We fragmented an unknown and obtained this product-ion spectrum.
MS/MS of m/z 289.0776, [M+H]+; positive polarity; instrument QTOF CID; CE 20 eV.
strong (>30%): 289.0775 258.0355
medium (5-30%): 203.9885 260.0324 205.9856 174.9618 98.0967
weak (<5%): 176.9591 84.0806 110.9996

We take [M+H]+, so the intact neutral weighs 289.0776 - 1.0073 = 288.0703 Da.
Mass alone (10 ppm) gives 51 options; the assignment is C12H17ClN2O2S, error +1.4 ppm, RDBE 5.
Fragment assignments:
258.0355 C11H13ClNO2S+, loss of methylamine (CH5N)
203.9885 C7H7ClNO2S+, loss of C5H11N
174.9618 C6H4ClO2S+, loss of C6H14N2
98.0967 C6H12N+, loss of C6H6ClNO2S
Bond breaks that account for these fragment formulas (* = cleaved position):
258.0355 *CC1CCCN1S(=O)(=O)c1cccc(Cl)c1
203.9885 *CN(*)S(=O)(=O)c1cccc(Cl)c1
174.9618 *S(=O)(=O)c1cccc(Cl)c1
98.0967 *CCCC(*)CNC
What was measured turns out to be CNCC1CCCN1S(=O)(=O)c1cccc(Cl)c1, i.e. C12H17ClN2O2S.
